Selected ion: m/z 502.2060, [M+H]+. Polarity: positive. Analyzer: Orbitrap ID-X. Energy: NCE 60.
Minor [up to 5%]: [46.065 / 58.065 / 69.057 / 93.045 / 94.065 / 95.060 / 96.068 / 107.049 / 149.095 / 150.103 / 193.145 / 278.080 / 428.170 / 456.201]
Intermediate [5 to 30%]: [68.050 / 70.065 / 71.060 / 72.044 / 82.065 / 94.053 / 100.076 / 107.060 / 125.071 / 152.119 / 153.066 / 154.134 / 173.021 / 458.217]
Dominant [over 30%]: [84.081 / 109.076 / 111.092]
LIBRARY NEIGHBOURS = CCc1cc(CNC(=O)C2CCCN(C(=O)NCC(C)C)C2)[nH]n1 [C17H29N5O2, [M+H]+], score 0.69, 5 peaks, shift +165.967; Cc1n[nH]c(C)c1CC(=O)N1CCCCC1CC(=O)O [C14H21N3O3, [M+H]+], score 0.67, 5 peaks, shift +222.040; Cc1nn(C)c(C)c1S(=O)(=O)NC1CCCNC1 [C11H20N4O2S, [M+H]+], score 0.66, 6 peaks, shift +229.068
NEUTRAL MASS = 501.1988
FORMULA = C25H26F3N5O3
CLASS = Anilides
GROUPS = carboxylic acid; amide; benzene ring; pyrimidine; trifluoromethyl
SMILES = CN(C)c1nc(Cc2ccc(NC(=O)c3ccc(C(F)(F)F)cc3)cc2)nc(N(C)C)c1CC(=O)O
